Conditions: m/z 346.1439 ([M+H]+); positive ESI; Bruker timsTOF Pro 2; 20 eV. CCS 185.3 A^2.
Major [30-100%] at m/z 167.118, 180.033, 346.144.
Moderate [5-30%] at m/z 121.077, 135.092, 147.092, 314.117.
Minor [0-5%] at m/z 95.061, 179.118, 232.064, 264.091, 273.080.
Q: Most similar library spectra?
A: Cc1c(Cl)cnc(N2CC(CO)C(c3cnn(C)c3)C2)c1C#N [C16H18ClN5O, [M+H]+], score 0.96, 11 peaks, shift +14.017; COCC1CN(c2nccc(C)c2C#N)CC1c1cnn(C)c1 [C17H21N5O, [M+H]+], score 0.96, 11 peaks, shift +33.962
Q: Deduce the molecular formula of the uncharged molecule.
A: C17H20ClN5O
Q: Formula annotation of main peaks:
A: 314.117 C16H17ClN5+, 180.033 C8H7ClN3+, 167.118 C9H15N2O+
Q: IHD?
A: 10
Q: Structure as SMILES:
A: c1(C)c(Cl)cnc(N2CC(COC)C(c3cnn(C)c3)C2)c1C#N
